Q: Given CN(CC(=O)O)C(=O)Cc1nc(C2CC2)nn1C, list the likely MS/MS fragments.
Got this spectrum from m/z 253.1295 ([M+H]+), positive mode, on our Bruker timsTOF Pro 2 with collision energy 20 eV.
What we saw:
{[136.0878, 21] "C7H10N3+", [164.0828, 30] "C8H10N3O+", [182.0933, 31], [207.1250, 52] "C10H15N4O+", [235.1195, 4] "C11H15N4O2+", [253.1305, 100] "C11H17N4O3+"}
CCS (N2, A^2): 157.9
